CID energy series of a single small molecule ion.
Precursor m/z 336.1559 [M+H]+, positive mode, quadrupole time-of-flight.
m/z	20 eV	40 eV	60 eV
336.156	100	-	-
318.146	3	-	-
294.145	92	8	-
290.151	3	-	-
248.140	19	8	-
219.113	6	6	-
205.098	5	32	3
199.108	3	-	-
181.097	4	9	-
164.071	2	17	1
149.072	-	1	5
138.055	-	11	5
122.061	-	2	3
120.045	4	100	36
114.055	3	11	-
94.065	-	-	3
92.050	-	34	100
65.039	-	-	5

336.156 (C16H22N3O5+) rules the low-energy spectrum, and 92.050 (C6H6N+) rules the high-energy one.
Formula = C16H21N3O5
Name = 2-(N-{[4-(5-methylpyridine-3-carbonyl)morpholin-2-yl]methyl}acetamido)acetic acid
Smiles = CC(=O)N(CC(=O)O)CC1CN(C(=O)c2cncc(C)c2)CCO1
